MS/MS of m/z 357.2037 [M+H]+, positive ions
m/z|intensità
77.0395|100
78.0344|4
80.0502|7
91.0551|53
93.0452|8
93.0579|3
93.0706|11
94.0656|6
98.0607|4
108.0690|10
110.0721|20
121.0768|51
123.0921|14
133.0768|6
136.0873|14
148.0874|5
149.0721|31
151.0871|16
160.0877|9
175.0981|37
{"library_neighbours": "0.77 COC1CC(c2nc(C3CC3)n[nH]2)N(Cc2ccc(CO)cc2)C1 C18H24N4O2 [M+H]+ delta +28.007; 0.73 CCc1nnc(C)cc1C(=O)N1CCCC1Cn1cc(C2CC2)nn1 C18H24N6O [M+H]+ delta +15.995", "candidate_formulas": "C18H24N6O2 (+1.0 ppm), C14H29FN2O7 (+1.5 ppm), C15H25F5N4 (-9.9 ppm); 49 CHNOPSFCl formulas within 10 ppm", "formula": "C18H24N6O2", "smiles": "CCc1nnc(C)cc1C(=O)N1CC(OC)CC1c1nc(C2CC2)n[nH]1", "name": "4-[(2S,4R)-2-(3-cyclopropyl-1H-1,2,4-triazol-5-yl)-4-methoxypyrrolidine-1-carbonyl]-3-ethyl-6-methylpyridazine", "instrument": "Bruker timsTOF Pro 2", "collision_energy": "60 eV", "ccs": "183.5"}
